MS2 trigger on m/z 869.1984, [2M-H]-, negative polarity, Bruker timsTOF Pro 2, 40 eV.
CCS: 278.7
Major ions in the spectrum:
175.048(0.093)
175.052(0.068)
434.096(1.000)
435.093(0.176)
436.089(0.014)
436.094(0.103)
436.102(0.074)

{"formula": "C20H22ClN3O4S", "name": "2-chloro-N-(4-acetamidophenyl)-5-(piperidine-1-sulfonyl)benzamide", "smiles": "CC(=O)Nc1ccc(NC(=O)c2cc(S(=O)(=O)N3CCCCC3)ccc2Cl)cc1"}
